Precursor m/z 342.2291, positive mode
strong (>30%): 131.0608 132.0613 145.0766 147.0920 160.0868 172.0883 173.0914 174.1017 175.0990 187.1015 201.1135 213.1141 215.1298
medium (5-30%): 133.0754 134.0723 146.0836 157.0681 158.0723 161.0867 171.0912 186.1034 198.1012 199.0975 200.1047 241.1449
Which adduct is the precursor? [M+H]+
Which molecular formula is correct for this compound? C19H27N5O
What's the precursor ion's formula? C19H28N5O+
Structure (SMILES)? Cc1cc(C)n(-c2ccc(N3CCN(CC4CCOC4)CC3)nc2)n1
Instrument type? Bruker timsTOF Pro 2
CE: 60 eV
Collision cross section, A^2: 175.7
